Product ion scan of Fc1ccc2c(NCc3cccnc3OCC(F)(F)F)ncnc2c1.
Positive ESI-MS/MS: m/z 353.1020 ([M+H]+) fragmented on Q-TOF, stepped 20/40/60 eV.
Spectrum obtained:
Tall: m/z 353.1031 [C16H13F4N4O+], 190.0480 [C8H7F3NO+], 92.0498 [C6H6N+]
Medium: m/z 162.0529 [C7H7F3N+], 110.0403
Short: m/z 142.0466 [C7H6F2N+], 65.0389
